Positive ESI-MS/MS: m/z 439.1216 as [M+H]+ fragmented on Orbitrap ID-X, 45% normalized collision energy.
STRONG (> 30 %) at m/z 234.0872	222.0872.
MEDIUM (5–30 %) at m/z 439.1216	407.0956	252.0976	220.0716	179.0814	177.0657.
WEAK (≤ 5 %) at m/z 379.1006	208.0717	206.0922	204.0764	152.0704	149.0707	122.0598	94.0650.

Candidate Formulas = C19H17F3N4O5 (-1.8 ppm), C10H19F4N8O5P (-2.0 ppm), C17H17ClF2N8O2 (+2.8 ppm), C17H16F6N4O3 (+3.8 ppm); 149 CHNOPSFCl formulas within 5 ppm
Formula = C19H17F3N4O5
Smiles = Cn1c(=O)n(CC(=O)Nc2ccc(OC(F)(F)F)cc2)c(=O)c2c(OC)c(C)cnc21
